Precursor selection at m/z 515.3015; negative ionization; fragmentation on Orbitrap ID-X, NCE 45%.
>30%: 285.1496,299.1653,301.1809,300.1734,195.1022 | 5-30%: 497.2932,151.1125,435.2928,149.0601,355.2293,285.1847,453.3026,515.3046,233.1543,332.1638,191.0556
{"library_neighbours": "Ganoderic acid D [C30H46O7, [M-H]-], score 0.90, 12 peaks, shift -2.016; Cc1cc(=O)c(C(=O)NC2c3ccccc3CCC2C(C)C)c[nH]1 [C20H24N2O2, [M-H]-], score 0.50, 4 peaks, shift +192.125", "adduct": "[M-H]-", "candidate_formulas": "C30H44O7 (+0.1 ppm), C23H47ClF2N4O2S (+2.2 ppm), C19H37F5N10O (+3.1 ppm), C24H49ClO9 (+4.4 ppm); 81 CHNOPSFCl formulas within 5 ppm", "formula": "C30H44O7", "fragments": "301.1809 C19H25O3-, 300.1734 C19H24O3-, 299.1653 C19H23O3-, 285.1496 C18H21O3-, 195.1022 C11H15O3-", "class": "Prenol lipids / Triterpenoids", "np_class": "Terpenoids > Triterpenoids > Lanostane, Tirucallane and Euphane triterpenoids", "groups": "carboxylic acid; ketone; alcohol; steroid-type tetracycle", "smiles": "CC(CC(=O)CC(C)C1CC(O)C2(C)C3=C(C(=O)CC12C)C1(C)CCC(=O)C(C)(C)C1CC3O)C(=O)O", "name": "Ganoderic acid A", "main_family": "Ganodermataceae"}
